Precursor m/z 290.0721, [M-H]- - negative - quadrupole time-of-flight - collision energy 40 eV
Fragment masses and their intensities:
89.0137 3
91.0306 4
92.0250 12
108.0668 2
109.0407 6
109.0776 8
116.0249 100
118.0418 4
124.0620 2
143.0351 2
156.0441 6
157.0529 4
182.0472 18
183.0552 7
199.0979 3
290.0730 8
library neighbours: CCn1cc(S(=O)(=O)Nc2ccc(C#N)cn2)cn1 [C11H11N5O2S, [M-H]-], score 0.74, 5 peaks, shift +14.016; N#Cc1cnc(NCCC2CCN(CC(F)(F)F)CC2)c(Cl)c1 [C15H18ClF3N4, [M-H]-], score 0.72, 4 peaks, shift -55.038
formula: C12H13N5O2S
precursor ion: C12H12N5O2S-
smiles: CC(C)n1cnc(S(=O)(=O)Nc2cc(C#N)ccn2)c1
